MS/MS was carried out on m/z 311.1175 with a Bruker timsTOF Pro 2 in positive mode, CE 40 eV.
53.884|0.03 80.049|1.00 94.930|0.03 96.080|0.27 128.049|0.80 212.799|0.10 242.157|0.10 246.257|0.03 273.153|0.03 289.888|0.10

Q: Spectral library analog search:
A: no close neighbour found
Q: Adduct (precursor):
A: [M+H]+
Q: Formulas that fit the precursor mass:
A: C13H18N4O3S (+0.8 ppm), C14H19N2O4P (+6.4 ppm), C20H19ClO (-7.2 ppm); 45 CHNOPSFCl formulas within 10 ppm
Q: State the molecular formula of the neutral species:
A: C13H18N4O3S
Q: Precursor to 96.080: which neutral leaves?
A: C7H9N3O3S
Q: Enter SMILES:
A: Cc1ccn(C)c1C(=O)Nc1ccn(CCS(C)(=O)=O)n1
